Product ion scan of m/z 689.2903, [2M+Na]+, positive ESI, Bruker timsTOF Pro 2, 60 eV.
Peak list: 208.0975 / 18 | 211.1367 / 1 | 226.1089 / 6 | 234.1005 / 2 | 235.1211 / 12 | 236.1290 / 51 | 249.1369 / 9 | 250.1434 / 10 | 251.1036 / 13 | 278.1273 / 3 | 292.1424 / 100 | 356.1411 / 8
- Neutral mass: 333.1511
- Neutral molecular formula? C17H23N3O2S
- What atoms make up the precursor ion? C34H46N6NaO4S2+
- Which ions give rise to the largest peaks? 292.1424 C16H19N3NaO+
- Proposed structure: Cc1cc(C)cc(-n2nc(C(=O)NCC(C)S(C)=O)cc2C)c1
